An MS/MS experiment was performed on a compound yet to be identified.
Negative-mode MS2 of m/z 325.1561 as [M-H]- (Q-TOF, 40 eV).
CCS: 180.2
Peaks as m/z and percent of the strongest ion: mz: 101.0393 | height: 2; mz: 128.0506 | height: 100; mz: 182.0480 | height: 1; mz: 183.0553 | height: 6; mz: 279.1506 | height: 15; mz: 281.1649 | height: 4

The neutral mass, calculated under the [M-H]- assumption, is 325.1561 + 1.0073 = 326.1634 Da.
Taking C19H22N2O3 from the 41 candidates at 10 ppm (+1.0 ppm error, RDBE 10).
Reading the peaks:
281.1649 C18H21N2O-, loss of carbon dioxide (CO2)
279.1506 C18H19N2O-, loss of formic acid (or H2O + CO) (CH2O2)
183.0553 C11H7N2O-, loss of C8H14O2
128.0506 C9H6N-, loss of C10H15NO3
Substructure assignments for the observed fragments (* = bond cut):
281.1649 *C(C)(C)C1CCCN(C(=O)c2cccc3cnccc23)C1
279.1506 *C(C)(C)C1CCCN(C(=O)c2cccc3cnccc23)C1
128.0506 *c1cccc2cnccc12
The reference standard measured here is 2-[1-(isoquinoline-5-carbonyl)piperidin-3-yl]-2-methylpropanoic acid, C19H22N2O3, n1ccc2c(C(=O)N3CCCC(C(C)(C)C(=O)O)C3)cccc2c1.
